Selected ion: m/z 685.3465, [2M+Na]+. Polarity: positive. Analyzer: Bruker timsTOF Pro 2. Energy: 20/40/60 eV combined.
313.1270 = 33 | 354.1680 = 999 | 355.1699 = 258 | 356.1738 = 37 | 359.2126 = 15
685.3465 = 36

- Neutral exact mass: 331.1784
- Formula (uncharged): C19H25NO4
- Which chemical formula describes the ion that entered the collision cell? C38H50N2NaO8+
